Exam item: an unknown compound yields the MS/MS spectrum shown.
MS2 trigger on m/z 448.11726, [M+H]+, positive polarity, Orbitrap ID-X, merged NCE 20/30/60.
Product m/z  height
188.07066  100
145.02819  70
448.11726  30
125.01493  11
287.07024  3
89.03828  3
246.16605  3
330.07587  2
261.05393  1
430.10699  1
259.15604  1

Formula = C23H18ClN5O3
Smiles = O=C(NCCn1ncc2c(=O)n(Cc3cccc(Cl)c3)cnc21)c1cc2ccccc2o1
